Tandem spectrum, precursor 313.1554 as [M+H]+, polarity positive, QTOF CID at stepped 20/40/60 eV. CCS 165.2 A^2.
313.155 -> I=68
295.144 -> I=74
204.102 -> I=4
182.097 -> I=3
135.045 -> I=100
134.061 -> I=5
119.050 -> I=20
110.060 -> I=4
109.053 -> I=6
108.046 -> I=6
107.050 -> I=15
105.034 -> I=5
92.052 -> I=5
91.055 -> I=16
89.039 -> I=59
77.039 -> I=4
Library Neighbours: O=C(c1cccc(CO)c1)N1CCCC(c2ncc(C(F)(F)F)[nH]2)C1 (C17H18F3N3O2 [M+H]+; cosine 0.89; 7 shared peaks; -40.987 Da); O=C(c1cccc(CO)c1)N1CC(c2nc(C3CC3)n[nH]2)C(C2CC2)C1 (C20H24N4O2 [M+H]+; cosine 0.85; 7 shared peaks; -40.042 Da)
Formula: C18H20N2O3
Groups: amide, alcohol, benzene ring, pyridine, pyrrolidine
Smiles: O=C(c1cccc(CO)c1)N1CCC(OCc2ccncc2)C1
